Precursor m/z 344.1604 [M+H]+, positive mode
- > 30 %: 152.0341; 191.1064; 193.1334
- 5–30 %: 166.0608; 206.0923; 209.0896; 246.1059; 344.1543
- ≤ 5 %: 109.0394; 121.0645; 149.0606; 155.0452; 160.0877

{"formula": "C18H21N3O4", "precursor_ion": "C18H22N3O4+", "rdbe": "10", "smiles": "COc1cccc(N2CCN(C(=O)c3c[nH]c(=O)cc3OC)CC2)c1", "instrument": "Orbitrap ID-X", "collision_energy": "NCE 30"}
